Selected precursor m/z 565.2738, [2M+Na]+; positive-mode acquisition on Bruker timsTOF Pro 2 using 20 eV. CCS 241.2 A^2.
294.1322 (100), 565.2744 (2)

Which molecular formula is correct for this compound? C13H21NO5
Molecular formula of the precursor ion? C26H42N2NaO10+
